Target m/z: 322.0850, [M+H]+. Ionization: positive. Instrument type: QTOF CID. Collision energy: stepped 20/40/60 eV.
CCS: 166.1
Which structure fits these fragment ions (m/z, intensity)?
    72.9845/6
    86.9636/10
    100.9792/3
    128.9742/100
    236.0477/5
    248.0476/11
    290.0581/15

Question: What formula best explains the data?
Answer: C16H16ClNO4
Question: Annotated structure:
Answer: COC(=O)CCN(C(=O)c1ccoc1Cl)c1ccccc1C
